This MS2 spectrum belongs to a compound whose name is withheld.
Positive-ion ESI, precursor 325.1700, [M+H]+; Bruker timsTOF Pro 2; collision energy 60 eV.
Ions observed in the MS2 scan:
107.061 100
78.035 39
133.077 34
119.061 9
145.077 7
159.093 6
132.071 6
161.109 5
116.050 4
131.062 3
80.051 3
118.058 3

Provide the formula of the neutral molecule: C15H24N4O2S. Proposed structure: CN(C1CCN(c2ccccn2)CC1)S(=O)(=O)N1CCCC1.
